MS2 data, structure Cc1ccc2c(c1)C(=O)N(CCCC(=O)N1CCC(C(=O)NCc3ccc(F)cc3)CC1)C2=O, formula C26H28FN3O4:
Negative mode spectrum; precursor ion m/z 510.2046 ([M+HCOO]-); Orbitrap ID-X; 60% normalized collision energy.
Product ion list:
44.9977:999 84.0448:49 160.0399:663 235.1248:228
